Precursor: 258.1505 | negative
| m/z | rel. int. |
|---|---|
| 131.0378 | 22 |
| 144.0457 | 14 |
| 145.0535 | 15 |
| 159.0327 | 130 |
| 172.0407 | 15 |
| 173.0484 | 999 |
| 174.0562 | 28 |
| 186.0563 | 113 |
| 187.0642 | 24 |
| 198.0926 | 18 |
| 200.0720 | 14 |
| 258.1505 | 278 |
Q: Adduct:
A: [M-H]-
Q: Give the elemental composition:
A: C16H21NO2
Q: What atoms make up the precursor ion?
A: C16H20NO2-
Q: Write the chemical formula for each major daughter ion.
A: 186.0563 C11H8NO2-; 173.0484 C10H7NO2-; 159.0327 C9H5NO2-
Q: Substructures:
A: benzene ring; pyridine
Q: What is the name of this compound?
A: 2-HEPTYL-3-HYDROXY-4-QUINOLONE
Q: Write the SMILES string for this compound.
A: CCCCCCCc1[nH]c2ccccc2c(=O)c1O
Q: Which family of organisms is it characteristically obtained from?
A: Pseudomonadaceae
Q: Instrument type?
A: Orbitrap ID-X
Q: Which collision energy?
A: NCE 60%
